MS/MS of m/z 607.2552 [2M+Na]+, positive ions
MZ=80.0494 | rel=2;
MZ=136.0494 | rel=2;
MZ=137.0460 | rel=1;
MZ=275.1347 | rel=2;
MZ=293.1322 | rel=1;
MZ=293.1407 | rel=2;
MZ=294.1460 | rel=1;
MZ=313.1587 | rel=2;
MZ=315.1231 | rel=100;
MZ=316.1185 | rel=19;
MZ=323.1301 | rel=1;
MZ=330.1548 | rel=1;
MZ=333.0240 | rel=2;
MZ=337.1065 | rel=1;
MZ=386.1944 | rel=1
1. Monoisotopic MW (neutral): 292.1324
2. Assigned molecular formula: C17H16N4O
3. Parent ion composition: C34H32N8NaO2+
4. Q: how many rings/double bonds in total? 12
5. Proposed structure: c1(CCc2cc(NC(=O)c3cccnc3)[nH]n2)ccccc1
6. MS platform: Bruker timsTOF Pro 2
7. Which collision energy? 20/40/60 eV combined
8. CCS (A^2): 246.5
